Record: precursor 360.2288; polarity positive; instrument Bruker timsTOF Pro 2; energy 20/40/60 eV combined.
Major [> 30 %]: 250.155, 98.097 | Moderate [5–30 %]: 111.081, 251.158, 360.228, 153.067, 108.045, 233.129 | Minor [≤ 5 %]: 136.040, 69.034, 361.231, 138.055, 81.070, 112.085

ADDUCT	[M+H]+
FORMULA	C20H29N3O3
SMILES	CCC1(C)CC1C(=O)N1CC(NC(=O)c2cncc(OC)c2)CCC1C
